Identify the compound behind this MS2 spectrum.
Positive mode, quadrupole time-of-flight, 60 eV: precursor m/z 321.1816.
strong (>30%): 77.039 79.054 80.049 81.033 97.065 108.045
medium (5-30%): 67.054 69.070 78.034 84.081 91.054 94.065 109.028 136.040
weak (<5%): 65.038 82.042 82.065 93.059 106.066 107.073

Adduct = [M+H]+
Formula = C17H24N2O4
Smiles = CC1(C)CN(C(=O)c2ocnc2C2CC2)CC2(CCCOC2)O1
Name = 4-(4-cyclopropyl-1,3-oxazole-5-carbonyl)-2,2-dimethyl-1,8-dioxa-4-azaspiro[5.5]undecane
